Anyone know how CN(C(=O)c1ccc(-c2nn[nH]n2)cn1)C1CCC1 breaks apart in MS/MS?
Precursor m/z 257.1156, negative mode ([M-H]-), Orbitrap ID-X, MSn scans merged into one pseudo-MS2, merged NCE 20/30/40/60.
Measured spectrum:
49.008;70 "C4H-" / 61.008;245 "C5H-" / 65.998;88 / 88.019;148 "C6H2N-" / 89.003;90 "C6HO-" / 89.027;100 "C6H3N-" / 90.035;1000 "C6H4N-" / 116.014;203 "C7H2NO-" / 116.051;199 / 173.072;433 "C10H9N2O-" / 201.103;94 / 229.110;60
